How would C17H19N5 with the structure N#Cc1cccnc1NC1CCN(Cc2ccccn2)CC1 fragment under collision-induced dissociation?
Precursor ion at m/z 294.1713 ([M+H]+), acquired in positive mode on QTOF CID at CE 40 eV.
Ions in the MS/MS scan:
s, >30%:
92.0502; 121.0765; 175.1235
m, 5-30%:
68.0502; 82.0659; 83.0736; 94.0653; 117.0576; 118.0654; 130.0658; 133.0774; 134.0972; 144.0811; 147.0931; 158.0718; 172.0875
